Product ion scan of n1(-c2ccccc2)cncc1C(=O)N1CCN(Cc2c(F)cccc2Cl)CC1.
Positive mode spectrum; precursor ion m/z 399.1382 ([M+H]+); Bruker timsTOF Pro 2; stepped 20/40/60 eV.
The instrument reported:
399.139 48 (C21H21ClFN4O+)
214.098 4 (C12H12N3O+)
171.056 100 (C10H7N2O+)
143.061 10 (C9H7N2+)
143.006 11 (C7H5ClF+)
116.050 36 (C8H6N+)
89.039 3 (C7H5+)
Collision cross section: 194.0
